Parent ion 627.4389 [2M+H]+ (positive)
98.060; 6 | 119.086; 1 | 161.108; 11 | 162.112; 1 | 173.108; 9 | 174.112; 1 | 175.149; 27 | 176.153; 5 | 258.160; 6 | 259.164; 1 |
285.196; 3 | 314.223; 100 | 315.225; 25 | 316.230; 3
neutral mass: 313.2154
formula: C19H27N3O
precursor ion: C38H55N6O2+
smiles: Cc1cc(C(C)(C)C)cc(C)c1Cc1noc(C2CCNC2)n1
name: 3-[(4-tert-butyl-2,6-dimethylphenyl)methyl]-5-[(3S)-pyrrolidin-3-yl]-1,2,4-oxadiazole
instrument: Bruker timsTOF Pro 2
collision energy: 20/40/60 eV combined
ccs: 253.1
